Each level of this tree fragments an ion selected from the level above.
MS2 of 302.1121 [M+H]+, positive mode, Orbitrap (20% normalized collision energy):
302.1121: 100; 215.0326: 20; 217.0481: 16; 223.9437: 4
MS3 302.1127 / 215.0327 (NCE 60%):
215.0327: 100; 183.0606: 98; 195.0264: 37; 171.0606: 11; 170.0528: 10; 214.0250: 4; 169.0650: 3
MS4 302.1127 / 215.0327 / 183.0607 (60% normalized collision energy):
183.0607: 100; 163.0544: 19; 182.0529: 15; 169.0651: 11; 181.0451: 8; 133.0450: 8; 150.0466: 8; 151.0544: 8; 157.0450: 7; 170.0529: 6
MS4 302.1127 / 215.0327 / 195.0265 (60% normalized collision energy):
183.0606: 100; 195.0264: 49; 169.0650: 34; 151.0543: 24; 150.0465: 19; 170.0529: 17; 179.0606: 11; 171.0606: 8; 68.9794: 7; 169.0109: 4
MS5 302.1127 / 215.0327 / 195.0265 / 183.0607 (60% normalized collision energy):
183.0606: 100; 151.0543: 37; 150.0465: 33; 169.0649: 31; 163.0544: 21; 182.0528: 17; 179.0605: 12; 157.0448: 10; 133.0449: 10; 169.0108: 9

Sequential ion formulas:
C16H17FN3S+, minus C3H9N3 gives C13H8FS+, minus S gives C13H8F+
C16H17FN3S+, minus C3H9N3 gives C13H8FS+, minus FH gives C13H7S+
Identify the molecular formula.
C16H16FN3S
Give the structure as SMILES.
Fc1ccc(Sc2ccccc2CNC2=NCCN2)cc1
